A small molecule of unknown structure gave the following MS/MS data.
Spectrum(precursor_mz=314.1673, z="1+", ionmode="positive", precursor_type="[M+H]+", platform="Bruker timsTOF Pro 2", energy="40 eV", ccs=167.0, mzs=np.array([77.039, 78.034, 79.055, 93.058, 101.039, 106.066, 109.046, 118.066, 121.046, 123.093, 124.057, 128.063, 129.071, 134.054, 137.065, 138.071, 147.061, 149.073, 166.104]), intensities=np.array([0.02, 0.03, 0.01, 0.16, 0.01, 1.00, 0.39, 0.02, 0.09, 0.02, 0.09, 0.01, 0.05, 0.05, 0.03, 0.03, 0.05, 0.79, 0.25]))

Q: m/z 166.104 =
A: C10H13FN+
Q: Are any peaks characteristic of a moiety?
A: 109.046 = fluorobenzyl; 77.039 = phenyl
Q: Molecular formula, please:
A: C18H20FN3O
Q: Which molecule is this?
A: 3-{[1-(3-fluorophenyl)cyclopropyl]methyl}-1-[2-(pyridin-3-yl)ethyl]urea
Q: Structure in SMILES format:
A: O=C(NCCc1cccnc1)NCC1(c2cccc(F)c2)CC1
